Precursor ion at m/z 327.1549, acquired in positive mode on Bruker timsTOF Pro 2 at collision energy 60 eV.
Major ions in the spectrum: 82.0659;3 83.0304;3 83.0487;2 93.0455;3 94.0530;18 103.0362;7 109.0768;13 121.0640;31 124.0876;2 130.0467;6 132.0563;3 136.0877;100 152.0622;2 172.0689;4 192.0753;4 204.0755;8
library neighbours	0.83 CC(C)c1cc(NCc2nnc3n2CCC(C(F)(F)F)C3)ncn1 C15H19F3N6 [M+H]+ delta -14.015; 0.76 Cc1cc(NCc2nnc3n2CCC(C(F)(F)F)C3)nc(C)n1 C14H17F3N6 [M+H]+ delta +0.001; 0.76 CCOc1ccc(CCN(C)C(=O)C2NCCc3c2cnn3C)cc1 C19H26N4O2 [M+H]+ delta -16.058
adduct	[M+H]+
formula	C14H17F3N6
groups	pyrimidine, trifluoromethyl
smiles	c1(NCc2nnc3n2CCC(C(F)(F)F)C3)cc(CC)ncn1
